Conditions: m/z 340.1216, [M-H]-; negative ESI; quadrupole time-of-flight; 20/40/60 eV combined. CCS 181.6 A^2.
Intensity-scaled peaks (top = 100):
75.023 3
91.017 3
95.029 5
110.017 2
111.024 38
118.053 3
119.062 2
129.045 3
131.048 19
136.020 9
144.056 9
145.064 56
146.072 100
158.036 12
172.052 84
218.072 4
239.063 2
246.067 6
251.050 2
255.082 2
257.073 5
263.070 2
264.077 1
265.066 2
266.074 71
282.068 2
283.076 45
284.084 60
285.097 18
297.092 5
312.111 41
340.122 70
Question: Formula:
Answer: C17H16FN5O2
Question: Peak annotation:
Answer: 144.056 C8H6N3-; 136.020 C7H3FNO-; 131.048 C9H7O-; 95.029 C6H4F-
Question: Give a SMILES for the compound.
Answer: CCOc1c(F)cccc1C(=O)Nc1ccc(C)c(-n2cnnn2)c1
